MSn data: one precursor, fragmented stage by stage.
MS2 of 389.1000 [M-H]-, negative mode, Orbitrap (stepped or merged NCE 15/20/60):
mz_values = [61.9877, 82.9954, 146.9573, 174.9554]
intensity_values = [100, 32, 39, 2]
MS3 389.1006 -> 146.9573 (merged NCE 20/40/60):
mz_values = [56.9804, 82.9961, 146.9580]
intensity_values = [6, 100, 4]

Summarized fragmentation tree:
C19H21N2O3S2- -(C15H18N2O)-> C4H3O2S2-
FORMULA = C19H22N2O3S2
SMILES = O=C(Nc1ccc2c(c1)CCCN2S(=O)(=O)c1cccs1)C1CCCC1
